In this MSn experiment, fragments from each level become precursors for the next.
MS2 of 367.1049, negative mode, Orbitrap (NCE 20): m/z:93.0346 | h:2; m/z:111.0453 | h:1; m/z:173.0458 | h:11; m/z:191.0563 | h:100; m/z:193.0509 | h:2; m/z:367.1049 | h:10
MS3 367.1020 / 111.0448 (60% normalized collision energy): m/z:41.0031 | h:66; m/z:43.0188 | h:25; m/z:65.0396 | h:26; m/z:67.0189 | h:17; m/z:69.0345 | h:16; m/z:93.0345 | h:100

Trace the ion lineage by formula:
C17H19O9-, minus C11H12O7 gives C6H7O2-
Q: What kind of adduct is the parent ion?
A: [M-H]-
Q: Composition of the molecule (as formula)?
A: C17H20O9
Q: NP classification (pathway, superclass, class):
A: Shikimates and Phenylpropanoids / Phenylpropanoids (C6-C3)
Q: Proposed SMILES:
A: OC1(C(=O)O)CC(O)C(O)C(OC(=O)C=Cc2ccc(O)c(OC)c2)C1
Q: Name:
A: 3-Feruloylquinic acid
